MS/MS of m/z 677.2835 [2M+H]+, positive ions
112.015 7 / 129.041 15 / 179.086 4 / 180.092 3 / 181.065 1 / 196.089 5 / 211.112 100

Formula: C18H18N4O3
Groups: amide; methoxy; benzene ring
Smiles: COc1ccccc1-c1ccc(C(C)NC(=O)c2nc(=O)[nH][nH]2)cc1
Instrument: Bruker timsTOF Pro 2
Collision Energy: 60 eV
Ccs: 254.5
